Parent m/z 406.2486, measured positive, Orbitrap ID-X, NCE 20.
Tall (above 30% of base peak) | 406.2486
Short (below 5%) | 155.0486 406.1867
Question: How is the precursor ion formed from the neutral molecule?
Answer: [M+H]+
Question: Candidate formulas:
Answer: C25H31N3O2 (-0.7 ppm), C17H33ClFN7O (-1.5 ppm), C18H31N9S (-2.4 ppm), C19H37Cl2N5 (-3.2 ppm), C19H36ClN3O4 (+4.7 ppm); 23 CHNOPSFCl formulas within 5 ppm
Question: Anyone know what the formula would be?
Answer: C25H31N3O2
Question: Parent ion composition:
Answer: C25H32N3O2+
Question: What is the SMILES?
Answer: CN1CCN(CC#CCOC2CCN(C(=O)c3cccc4ccccc34)CC2)CC1
